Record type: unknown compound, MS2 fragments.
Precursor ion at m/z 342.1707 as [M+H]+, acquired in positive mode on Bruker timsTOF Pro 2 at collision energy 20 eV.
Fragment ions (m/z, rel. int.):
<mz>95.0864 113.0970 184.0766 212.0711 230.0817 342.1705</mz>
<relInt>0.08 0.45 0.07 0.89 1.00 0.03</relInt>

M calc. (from [M+H]+): 342.1707 - 1.0073 = 341.1634 Da
Candidates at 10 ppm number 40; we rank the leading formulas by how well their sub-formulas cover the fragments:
C12H25ClFN5O3 +1.3 ppm, 79%
C11H25FN5O4P +1.8 ppm, 79%
C20H23NO4 +2.1 ppm, 79%
C10H21F2N7O4 +3.3 ppm, 76%
C12H27N3O6S +4.0 ppm, 76%
Fragment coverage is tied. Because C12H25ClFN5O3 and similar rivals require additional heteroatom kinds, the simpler C20H23NO4 is chosen (+2.1 ppm; RDBE 10).
Can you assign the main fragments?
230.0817 C13H12NO3+, loss of C7H12O
212.0711 C13H10NO2+, loss of C7H14O2
184.0766 C12H10NO+, loss of C8H14O3
113.0970 C7H13O+, loss of C13H11NO3
95.0864 C7H11+, loss of C13H13NO4
Candidate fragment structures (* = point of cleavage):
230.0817 *OC(=O)c1nc(-c2ccccc2)oc1C1CC1
212.0711 *C(=O)c1nc(-c2ccccc2)oc1C1CC1
184.0766 *c1nc(-c2ccccc2)oc1C1CC1
113.0970 *C(C)C1CCOCC1
The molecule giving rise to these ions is CC(OC(=O)c1nc(-c2ccccc2)oc1C1CC1)C1CCOCC1 (C20H23NO4).
The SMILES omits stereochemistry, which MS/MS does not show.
